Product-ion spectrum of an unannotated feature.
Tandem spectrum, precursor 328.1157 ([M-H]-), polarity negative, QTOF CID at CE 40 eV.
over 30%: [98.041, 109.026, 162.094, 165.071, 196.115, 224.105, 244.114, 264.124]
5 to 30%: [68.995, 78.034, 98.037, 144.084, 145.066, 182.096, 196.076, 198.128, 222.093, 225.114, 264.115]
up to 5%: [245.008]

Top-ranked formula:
C16H18F3NO3
Structure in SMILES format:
CC(C)c1ccc(C(=O)N2CCC(C(=O)O)(C(F)(F)F)C2)cc1
